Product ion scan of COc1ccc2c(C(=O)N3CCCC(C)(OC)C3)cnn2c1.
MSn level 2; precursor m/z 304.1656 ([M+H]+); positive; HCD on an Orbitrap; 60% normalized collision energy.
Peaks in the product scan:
m/z	Height
103.0290	0.02
120.0444	0.05
132.0318	0.05
147.0553	0.39
160.0268	0.18
175.0504	1.00
